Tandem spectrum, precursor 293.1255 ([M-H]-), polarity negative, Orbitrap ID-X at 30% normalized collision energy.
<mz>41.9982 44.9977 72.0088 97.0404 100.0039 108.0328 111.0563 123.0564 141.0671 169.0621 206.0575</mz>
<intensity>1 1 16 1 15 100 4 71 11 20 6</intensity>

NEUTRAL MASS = 294.1328
CANDIDATE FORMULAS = C13H18N4O4 (-0.1 ppm), C11H20F2N4OS (+0.6 ppm), C13H24ClFN2S (-1.7 ppm), C8H18F4N4O3 (+4.3 ppm), C14H14N8 (-4.6 ppm); 11 CHNOPSFCl formulas within 5 ppm
FORMULA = C13H18N4O4
SMILES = COc1ccc(NC(=O)NCC(=O)N2CCOCC2)cn1
